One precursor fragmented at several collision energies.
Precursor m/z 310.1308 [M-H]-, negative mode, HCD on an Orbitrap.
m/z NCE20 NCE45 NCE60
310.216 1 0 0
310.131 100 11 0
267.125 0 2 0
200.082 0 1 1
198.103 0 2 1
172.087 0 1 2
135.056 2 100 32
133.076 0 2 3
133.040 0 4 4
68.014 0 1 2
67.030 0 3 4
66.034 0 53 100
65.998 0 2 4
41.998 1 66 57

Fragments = 135.056 C7H7N2O-; 41.998 CNO-
Formula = C16H17N5O2
Smiles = O=C(Nc1cnc(CC2CC2)nc1)c1cc(=O)[nH]c(C2CC2)n1
